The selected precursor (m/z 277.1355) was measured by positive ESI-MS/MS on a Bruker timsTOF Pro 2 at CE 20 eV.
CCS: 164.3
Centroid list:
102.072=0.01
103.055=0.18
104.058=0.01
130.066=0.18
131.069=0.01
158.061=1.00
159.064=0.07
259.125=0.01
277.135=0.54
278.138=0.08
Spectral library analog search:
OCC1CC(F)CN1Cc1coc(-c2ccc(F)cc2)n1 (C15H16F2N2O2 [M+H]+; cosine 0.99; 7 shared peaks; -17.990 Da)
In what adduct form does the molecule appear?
[M+H]+
What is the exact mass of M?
276.1274
Neutral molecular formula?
C15H17FN2O2
What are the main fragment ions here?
130.066 C9H8N+
Library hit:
[(2S,4S)-4-fluoro-1-[(2-phenyl-1,3-oxazol-4-yl)methyl]pyrrolidin-2-yl]methanol
Assigned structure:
OCC1CC(F)CN1Cc1coc(-c2ccccc2)n1
